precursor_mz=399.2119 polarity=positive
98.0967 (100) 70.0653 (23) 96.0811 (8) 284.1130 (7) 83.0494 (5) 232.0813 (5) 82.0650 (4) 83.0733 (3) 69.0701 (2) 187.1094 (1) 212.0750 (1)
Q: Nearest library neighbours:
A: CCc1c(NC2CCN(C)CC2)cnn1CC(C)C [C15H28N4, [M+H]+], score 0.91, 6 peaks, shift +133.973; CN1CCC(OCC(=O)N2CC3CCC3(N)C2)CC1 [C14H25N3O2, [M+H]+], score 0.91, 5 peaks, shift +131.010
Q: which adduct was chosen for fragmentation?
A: [M+H]+
Q: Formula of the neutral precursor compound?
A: C18H25F3N6O
Q: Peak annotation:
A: 98.0967 C6H12N+, 96.0811 C6H10N+, 70.0653 C4H8N+
Q: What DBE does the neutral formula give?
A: 8
Q: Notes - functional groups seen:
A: tertiary amine, piperidine, trifluoromethyl
Q: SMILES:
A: Cc1c(NC2CCN(CC3CCOC3)CC2)nn2c(C(F)(F)F)nnc2c1C
Q: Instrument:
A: Bruker timsTOF Pro 2
Q: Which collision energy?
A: 60 eV
Q: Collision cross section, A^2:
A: 193.3
